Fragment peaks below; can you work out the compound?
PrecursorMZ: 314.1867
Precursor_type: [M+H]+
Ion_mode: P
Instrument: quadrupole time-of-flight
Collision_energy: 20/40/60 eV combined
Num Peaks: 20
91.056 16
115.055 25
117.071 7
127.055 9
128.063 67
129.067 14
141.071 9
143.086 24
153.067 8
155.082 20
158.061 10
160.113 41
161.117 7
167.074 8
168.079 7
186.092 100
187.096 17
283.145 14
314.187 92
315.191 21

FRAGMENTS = 186.092 C12H12NO+; 160.113 C11H14N+; 128.063 C10H8+
FORMULA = C18H23N3O2
SMILES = CN1CC(NC(=O)N2CCC=C(c3ccccc3)C2)CCC1=O
